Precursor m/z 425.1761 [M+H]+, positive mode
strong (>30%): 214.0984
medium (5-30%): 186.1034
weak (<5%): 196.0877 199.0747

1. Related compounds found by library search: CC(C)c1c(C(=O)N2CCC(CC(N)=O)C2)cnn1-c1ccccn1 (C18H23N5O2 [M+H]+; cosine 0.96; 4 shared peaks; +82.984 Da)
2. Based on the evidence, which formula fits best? C21H24N6O2S
3. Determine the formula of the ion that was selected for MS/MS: C21H25N6O2S+
4. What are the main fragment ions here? 214.0984 C12H12N3O+, 186.1034 C11H12N3+
5. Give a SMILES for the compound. c1(C(=O)N2CCCC(C(=O)Nc3nccs3)C2)cnn(-c2ccccn2)c1C(C)C
6. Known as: 1-[5-(propan-2-yl)-1-(pyridin-2-yl)-1H-pyrazole-4-carbonyl]-N-(1,3-thiazol-2-yl)piperidine-3-carboxamide
7. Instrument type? Bruker timsTOF Pro 2
8. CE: 40 eV
9. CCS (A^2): 198.2
